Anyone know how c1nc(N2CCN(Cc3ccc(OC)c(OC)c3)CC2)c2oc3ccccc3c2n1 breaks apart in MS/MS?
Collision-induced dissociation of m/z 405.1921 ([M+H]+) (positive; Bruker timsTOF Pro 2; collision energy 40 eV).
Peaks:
# m/z|интенсивность|отнесение
151.076|100|C9H11O2+
405.193|68|C23H25N4O3+
137.060|52|C8H9O2+
171.056|30|C10H7N2O+
212.082|25|C12H10N3O+
199.075|24|
198.067|21|C11H8N3O+
389.162|9|C22H21N4O3+
254.116|9|
225.081|9|
226.098|8|C13H12N3O+
253.109|8|C14H13N4O+
CCS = 204.7
